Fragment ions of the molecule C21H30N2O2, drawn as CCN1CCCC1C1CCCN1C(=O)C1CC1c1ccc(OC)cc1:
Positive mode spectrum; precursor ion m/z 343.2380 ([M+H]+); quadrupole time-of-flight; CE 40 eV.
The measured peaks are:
175.076 = 100
124.113 = 54
160.052 = 53
147.081 = 35
169.170 = 31
343.238 = 28
98.097 = 24
148.078 = 19
CCS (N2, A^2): 190.8
